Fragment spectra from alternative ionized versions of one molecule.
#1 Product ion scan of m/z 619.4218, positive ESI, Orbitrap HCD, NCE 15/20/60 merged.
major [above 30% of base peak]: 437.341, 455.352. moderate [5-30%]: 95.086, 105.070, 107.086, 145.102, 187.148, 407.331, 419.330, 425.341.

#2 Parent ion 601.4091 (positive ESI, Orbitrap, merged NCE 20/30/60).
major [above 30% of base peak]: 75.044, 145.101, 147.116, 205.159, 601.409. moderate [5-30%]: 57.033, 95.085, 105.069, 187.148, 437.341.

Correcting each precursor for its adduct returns 618.4145 from 619.4218 as [M+H]+; 618.4124 from 601.4091 as [M+H-H2O]+.
Question: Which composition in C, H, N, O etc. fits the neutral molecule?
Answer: C36H58O8
Question: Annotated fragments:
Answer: from the [M+H-H2O]+ precursor, 437.341 C30H45O2+, 205.159 C14H21O+, 147.116 C11H15+, 145.101 C11H13+, 75.044 C3H7O2+
Question: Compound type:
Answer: Lipids and lipid-like molecules / Prenol lipids
Question: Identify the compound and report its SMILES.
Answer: C1(O)C(O)C(C)OC(OC2CCC3(C)C(CCC4(C)C3C=CC35OCC6(CCC(C)(C)CC63)C(O)CC45C)C2(C)CO)C1O
